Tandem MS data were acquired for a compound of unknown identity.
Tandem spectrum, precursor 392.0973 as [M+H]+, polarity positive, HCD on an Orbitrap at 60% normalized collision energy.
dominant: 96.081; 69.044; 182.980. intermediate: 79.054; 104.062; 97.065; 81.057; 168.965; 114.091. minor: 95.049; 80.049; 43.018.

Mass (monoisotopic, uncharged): 391.0895
Write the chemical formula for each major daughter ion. 182.980 C8H8Br+, 104.062 C8H8+, 96.081 C6H10N+, 79.054 C6H7+, 69.044 C3H5N2+
What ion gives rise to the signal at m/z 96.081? C6H10N+
Which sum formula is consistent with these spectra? C18H22BrN3O2
Sum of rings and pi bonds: 9
Suggested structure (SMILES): C(CC(=O)NC1CC(Cn2ccnc2)CC1O)c1cccc(Br)c1
